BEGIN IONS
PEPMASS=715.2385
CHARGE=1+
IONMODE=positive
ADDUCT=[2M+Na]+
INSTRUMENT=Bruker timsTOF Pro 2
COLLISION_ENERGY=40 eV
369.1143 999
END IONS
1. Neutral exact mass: 346.1241
2. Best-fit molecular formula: C17H16F2N4O2
3. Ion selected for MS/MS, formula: C34H32F4N8NaO4+
